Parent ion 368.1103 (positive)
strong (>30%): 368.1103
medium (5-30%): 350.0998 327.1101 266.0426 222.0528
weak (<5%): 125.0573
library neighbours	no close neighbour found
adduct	[M+Na]+
neutral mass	345.1212
formula	C18H19NO6
neutral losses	H2O (water) to 350.0998
groups	ester; ketone; alcohol; benzene ring
smiles	CC1=C(C(=O)OCC2CCCO2)C2(O)C(=O)c3ccccc3C2(O)N1
instrument	Orbitrap ID-X
collision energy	20% (normalized)
